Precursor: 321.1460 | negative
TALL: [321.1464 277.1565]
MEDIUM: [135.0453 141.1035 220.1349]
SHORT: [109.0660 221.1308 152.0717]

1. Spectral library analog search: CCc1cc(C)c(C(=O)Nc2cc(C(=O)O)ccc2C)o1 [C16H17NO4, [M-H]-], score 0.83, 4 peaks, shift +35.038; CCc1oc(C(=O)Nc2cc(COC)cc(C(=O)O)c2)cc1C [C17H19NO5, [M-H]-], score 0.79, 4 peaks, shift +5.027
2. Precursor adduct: [M-H]-
3. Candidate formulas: C22H20F2 (-0.1 ppm), C16H22N2O5 (+1.3 ppm), C16H31ClS2 (-7.1 ppm); 38 CHNOPSFCl formulas within 10 ppm
4. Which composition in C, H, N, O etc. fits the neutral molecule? C16H22N2O5
5. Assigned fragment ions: 277.1565 C15H21N2O3-, 220.1349 C13H18NO2-, 141.1035 C7H13N2O-, 135.0453 C8H7O2-, 109.0660 C7H9O-
6. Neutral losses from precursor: CO2 (carbon dioxide) to 277.1565
7. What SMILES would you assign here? CCc1oc(C(=O)N2CC(C(=O)NC)CCC2C(=O)O)cc1C
8. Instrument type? Bruker timsTOF Pro 2
9. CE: 20 eV
10. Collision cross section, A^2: 179.5
